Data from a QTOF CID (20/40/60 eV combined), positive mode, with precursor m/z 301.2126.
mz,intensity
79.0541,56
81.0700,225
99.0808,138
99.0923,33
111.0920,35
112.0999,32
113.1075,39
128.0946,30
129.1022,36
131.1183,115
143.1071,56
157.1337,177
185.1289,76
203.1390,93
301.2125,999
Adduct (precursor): [M+H]+
exact_mass_neutral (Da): 300.2049
Precursor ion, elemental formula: C15H29N2O4+
Main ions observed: 157.1337 C8H17N2O+; 99.0808 C6H11O+; 81.0700 C6H9+
Annotation, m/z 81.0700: C6H9+
The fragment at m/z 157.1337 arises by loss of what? C7H12O3
Which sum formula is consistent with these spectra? C15H28N2O4
Ring/double-bond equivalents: 3
What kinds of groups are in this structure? amide, alcohol, secondary amine, piperazine
SMILES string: CC(OCC1CCCCO1)C(=O)N1CCNC(CCO)C1
